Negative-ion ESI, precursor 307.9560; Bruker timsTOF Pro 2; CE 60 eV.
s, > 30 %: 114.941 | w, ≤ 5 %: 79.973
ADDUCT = [M-H]-
NEUTRAL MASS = 308.9629
FORMULA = C10H9Cl2NO4S
FRAGMENTS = 114.941 C4ClS-; 79.973 C4S-
SMILES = O=C(O)C1CN(C(=O)c2cc(Cl)sc2Cl)CCO1
NAME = 4-(2,5-dichlorothiophene-3-carbonyl)morpholine-2-carboxylic acid
